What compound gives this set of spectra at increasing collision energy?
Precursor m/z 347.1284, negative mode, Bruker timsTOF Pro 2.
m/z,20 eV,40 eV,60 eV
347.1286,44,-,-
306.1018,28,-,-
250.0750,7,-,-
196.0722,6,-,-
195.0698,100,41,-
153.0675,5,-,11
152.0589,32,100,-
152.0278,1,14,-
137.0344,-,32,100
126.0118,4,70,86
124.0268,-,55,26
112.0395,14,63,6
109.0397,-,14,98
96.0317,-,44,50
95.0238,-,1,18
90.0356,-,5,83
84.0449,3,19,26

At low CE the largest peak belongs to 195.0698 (C10H12ClN2-); by high CE, 137.0344 (C6H5N2O2-) is largest.
In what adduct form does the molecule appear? [M-H]-
Fragment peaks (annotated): 306.1018 C15H17ClN3O2-, 195.0698 C10H12ClN2-, 153.0675 C7H9N2O2-, 152.0278 C8H7ClN-, 137.0344 C6H5N2O2-, 126.0118 C6H5ClN-, 109.0397 C5H5N2O-, 95.0238 C4H3N2O-
What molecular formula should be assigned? C17H21ClN4O2
Translate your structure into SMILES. CCc1onc(C)c1NC(=O)N1CCN(c2ccccc2Cl)CC1
